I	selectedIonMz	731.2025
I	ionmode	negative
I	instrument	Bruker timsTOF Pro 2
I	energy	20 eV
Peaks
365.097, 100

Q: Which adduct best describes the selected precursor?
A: [2M-H]-
Q: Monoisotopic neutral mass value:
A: 366.1050
Q: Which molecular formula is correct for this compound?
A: C17H19FN2O4S
